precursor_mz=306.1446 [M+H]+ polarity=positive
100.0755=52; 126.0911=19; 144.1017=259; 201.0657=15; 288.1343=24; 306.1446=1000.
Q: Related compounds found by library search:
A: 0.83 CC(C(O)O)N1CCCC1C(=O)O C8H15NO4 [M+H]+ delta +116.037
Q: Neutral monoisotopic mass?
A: 305.1376
Q: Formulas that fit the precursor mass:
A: C15H19N3O4 (-0.8 ppm), C7H21ClFN7O3 (-1.7 ppm), C16H20FN3S (+3.7 ppm), C15H22ClF2NO (+5.0 ppm); 14 CHNOPSFCl formulas within 5 ppm
Q: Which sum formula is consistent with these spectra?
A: C15H19N3O4
Q: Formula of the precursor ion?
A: C15H20N3O4+
Q: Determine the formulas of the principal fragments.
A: 144.1017 C7H14NO2+, 100.0755 C5H10NO+
Q: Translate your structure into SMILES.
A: OC(COc1ccc(-c2nnco2)cc1)CN1CCOCC1
Q: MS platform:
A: Orbitrap ID-X
Q: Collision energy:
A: NCE 20%
